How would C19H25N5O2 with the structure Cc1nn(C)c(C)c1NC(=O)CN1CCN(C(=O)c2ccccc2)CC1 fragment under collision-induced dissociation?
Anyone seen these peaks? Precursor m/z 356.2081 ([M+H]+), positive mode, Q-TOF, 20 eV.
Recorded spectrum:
99.0918 : 60 | 105.0338 : 9 | 203.1180 : 69 | 356.2085 : 100
CCS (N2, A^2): 194.4
